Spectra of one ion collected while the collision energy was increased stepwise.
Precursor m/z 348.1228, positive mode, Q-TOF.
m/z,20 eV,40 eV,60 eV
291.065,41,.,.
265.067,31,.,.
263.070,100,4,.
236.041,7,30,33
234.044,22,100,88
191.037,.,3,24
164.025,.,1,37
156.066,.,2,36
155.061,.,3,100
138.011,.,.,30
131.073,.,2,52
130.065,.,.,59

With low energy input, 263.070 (C12H12ClN4O+) is the prominent product ion; with high energy input, 155.061 (C10H7N2+) is.
{"adduct": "[M+H]+", "fragments": "291.065 C13H12ClN4O2+, 263.070 C12H12ClN4O+, 234.044 C11H9ClN3O+, 191.037 C10H8ClN2+, 155.061 C10H7N2+", "formula": "C16H18ClN5O2", "smiles": "CCN1CN(C(=O)Nc2nn(-c3ccccc3Cl)cc2C)CC1=O", "name": "N-[1-(2-chlorophenyl)-4-methyl-1H-pyrazol-3-yl]-3-ethyl-4-oxoimidazolidine-1-carboxamide"}
